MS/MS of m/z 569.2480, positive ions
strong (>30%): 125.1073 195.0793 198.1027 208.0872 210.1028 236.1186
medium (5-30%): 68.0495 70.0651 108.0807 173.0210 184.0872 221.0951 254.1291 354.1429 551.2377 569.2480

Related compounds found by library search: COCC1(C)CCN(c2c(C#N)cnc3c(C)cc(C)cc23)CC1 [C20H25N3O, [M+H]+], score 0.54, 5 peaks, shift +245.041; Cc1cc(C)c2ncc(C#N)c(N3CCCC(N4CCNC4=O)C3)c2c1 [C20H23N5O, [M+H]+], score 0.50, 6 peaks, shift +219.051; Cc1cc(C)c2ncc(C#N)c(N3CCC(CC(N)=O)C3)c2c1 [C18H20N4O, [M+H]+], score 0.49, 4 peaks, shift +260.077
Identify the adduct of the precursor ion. [M+H]+
Formulas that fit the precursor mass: C29H31F3N6O3 (-0.4 ppm), C24H47Cl2FO7S (+0.6 ppm), C27H41F4O4PS (+1.4 ppm); 248 CHNOPSFCl formulas within 5 ppm
Anyone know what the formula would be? C29H31F3N6O3
Main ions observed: 210.1028 C13H12N3+; 208.0872 C13H10N3+; 198.1027 C12H12N3+
Key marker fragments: 70.0651 = pyrrolinium (proline/pyrrolidine immonium)
Detected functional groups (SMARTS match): amide; alcohol; secondary amine; benzene ring; pyridine; pyrrolidine; pyrimidine
Best-matching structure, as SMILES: O=C(NCC(=O)N1CCC(NC2CCC(O)(c3ccc(-c4ncccn4)cn3)CC2)C1)c1cccc(C(F)(F)F)c1
MS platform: Orbitrap ID-X
Collision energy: NCE 20/30/60 merged
